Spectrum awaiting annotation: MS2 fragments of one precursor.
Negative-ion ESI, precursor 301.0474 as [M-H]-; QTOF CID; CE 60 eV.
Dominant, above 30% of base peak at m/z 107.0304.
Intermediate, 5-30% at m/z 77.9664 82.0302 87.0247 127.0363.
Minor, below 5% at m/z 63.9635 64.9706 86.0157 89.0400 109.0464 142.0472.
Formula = C12H12F2N2O3S
Smiles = Cc1cc(F)c(S(=O)(=O)NCc2ocnc2C)cc1F
